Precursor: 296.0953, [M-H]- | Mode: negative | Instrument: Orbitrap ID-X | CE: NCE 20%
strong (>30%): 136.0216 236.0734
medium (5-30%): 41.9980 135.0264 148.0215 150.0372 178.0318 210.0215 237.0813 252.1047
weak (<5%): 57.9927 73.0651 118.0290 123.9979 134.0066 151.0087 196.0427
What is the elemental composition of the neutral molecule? C14H19NO4S
Putative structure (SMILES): CSc1ccc(C(NC(=O)OC(C)(C)C)C(=O)O)cc1
